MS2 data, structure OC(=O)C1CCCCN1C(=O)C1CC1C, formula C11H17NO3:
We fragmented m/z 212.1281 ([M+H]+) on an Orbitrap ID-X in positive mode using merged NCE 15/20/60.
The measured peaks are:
**high (> 30 %)** 55.0540	83.0489	84.0805	130.0862
**mid (5–30 %)** 166.1227	212.1284
**low (≤ 5 %)** 53.0384	55.0177	56.0493	194.1177
